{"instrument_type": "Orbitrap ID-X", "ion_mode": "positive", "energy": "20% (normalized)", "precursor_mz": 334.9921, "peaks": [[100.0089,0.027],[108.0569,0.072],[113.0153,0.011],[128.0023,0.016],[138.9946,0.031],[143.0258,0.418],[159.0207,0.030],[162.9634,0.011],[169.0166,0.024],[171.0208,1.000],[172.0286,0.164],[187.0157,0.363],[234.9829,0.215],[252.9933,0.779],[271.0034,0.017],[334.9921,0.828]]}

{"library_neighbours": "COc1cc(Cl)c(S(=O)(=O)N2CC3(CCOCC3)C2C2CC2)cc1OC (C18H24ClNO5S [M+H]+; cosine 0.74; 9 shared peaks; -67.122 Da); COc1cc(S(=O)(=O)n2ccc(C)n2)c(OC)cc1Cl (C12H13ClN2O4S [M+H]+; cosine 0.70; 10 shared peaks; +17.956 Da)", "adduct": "[M+H]+", "candidate_formulas": "C11H11ClN2O4S2 (-0.2 ppm), C7H7ClF3N4O4P (+0.8 ppm), C9H7FN4O5S2 (+1.9 ppm), C10H6ClF2N4O3P (+4.2 ppm); 50 CHNOPSFCl formulas within 5 ppm", "formula": "C11H11ClN2O4S2", "fragments": "234.9829 C8H8ClO4S+; 171.0208 C8H8ClO2+; 143.0258 C7H8ClO+", "smiles": "COc1cc(S(=O)(=O)Nc2nccs2)c(OC)cc1Cl"}
